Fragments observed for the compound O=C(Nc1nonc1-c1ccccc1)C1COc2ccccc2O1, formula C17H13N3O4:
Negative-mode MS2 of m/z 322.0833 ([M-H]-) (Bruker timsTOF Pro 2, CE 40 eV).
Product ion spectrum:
strong (>30%): 109.0303 121.0299
medium (5-30%): 93.0355 108.0225 111.0208 149.0255
weak (<5%): 203.0469
